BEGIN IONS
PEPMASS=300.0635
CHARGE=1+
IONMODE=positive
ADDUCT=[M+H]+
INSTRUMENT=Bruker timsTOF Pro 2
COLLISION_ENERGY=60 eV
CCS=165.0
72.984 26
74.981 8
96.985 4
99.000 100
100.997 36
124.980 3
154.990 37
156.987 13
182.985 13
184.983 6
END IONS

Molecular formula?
C13H14ClNO5
Structure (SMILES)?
COC(=O)C(C)(C)NC(=O)c1cc(Cl)c2c(c1)OCO2
Name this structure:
methyl 2-[(7-chloro-1,3-dioxaindan-5-yl)formamido]-2-methylpropanoate
